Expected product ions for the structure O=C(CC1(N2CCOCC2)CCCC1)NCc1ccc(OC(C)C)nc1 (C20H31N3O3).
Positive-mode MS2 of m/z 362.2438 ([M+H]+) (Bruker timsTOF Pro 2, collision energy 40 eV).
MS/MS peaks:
233.129 14 C13H17N2O2+
154.124 100 C9H16NO+
108.045 32 C6H6NO+
88.077 3 C4H10NO+
Ion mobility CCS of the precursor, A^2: 197.5
